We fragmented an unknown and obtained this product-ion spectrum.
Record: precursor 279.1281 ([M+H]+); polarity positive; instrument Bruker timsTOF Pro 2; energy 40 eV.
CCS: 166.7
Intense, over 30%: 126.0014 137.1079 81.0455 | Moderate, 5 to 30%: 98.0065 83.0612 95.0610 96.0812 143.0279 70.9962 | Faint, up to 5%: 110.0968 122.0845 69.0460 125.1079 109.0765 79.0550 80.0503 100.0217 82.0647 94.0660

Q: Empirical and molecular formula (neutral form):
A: C13H18N4OS
Q: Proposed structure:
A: Cc1ncsc1C(=O)NCc1nccn1CC(C)C
